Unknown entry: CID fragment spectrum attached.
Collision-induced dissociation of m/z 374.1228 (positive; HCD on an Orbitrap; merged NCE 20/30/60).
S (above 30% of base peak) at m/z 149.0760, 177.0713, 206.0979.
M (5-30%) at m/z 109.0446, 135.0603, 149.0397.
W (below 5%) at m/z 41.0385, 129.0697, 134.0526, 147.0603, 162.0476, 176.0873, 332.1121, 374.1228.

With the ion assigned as [M+H]+, the free molecule has mass 374.1228 - 1.0073 = 373.1155.
57 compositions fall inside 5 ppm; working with C20H20FNO3S (+2.0 ppm; RDBE 11).
Key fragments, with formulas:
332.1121 C18H19FNO2S+, loss of ketene (C2H2O)
206.0979 C12H13FNO+, loss of C8H8O2S
177.0713 C11H10FO+, loss of C9H11NO2S
149.0760 C10H10F+, loss of C10H11NO3S
149.0397 C9H6FO+, loss of C11H15NO2S
147.0603 C10H8F+, loss of C10H13NO3S
135.0603 C9H8F+, loss of C11H13NO3S
129.0697 C10H9+, loss of C10H12FNO3S
109.0446 C7H6F+, loss of C13H15NO3S; fluorobenzyl
Fragment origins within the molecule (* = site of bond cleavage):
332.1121 *Oc1cc2c(s1)CCN(C(C(=O)C1CC1)c1ccccc1F)C2
177.0713 *C(C(=O)C1CC1)c1ccccc1F
109.0446 *C(*)c1ccccc1F
It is Prasugrel, C20H20FNO3S; SMILES string CC(=O)Oc1cc2c(s1)CCN(C(C(=O)C1CC1)c1ccccc1F)C2.
